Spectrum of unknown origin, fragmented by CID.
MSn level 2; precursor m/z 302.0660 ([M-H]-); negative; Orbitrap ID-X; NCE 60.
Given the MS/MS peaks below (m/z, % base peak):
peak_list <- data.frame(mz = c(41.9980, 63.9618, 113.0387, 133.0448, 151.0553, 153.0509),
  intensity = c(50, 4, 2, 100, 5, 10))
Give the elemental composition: C13H15F2NO3S
Anyone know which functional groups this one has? amide; sulfonamide; benzene ring; aryl fluoride
Structure, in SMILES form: CCCS(=O)(=O)NC(=O)c1cc(C2CC2)c(F)cc1F
What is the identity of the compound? 5-Cyclopropyl-2,4-difluoro-N-(propylsulfonyl)benzamide
